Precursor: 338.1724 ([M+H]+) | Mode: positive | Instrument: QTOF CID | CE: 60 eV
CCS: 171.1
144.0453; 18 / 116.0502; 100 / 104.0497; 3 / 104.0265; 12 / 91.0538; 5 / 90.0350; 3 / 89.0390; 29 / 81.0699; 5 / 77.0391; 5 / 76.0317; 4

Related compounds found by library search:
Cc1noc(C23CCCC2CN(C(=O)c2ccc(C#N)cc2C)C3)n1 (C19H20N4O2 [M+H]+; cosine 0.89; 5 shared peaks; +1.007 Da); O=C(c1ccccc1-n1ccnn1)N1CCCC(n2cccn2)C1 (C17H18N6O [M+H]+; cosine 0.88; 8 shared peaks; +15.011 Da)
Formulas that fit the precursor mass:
C17H19N7O (0.0 ppm), C11H24ClF4N5 (-1.5 ppm), C13H25ClFN5O2 (-8.8 ppm); 36 CHNOPSFCl formulas within 10 ppm
Q: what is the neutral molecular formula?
C17H19N7O
List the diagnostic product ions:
77.0391 = phenyl
Proposed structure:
O=C(c1ccccc1-n1ccnn1)N1CCCC(Cn2cncn2)C1
